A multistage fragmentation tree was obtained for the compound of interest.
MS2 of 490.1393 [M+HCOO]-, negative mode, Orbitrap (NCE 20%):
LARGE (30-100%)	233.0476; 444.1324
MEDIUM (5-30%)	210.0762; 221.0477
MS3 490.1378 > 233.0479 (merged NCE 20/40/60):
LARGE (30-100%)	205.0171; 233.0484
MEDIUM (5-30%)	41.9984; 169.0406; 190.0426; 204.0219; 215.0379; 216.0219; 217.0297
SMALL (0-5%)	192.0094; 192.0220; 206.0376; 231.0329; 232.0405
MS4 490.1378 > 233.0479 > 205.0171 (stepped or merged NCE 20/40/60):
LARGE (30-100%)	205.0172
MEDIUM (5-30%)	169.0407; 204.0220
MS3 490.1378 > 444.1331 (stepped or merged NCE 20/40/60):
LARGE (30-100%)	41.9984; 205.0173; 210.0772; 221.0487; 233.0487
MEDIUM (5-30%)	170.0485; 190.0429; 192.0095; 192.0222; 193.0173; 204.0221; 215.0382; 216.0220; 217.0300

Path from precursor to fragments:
C23H25ClN3O7- -(C11H15NO6)-> C12H10ClN2O- -(C2H4)-> C10H6ClN2O-
C23H25ClN3O7- -(CH2O2)-> C22H23ClN3O5-
Empirical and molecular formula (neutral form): C22H24ClN3O5. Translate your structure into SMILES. COc1cc(C(=O)N2CCC3(CC2)NC(=O)c2ccc(Cl)cc2N3)cc(OC)c1OC. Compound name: 7'-CHLORO-1-(3,4,5-TRIMETHOXYBENZOYL)-3',4'-DIHYDRO-1'H-SPIRO[PIPERIDINE-4,2'-QUINAZOLIN]-4'-ONE.
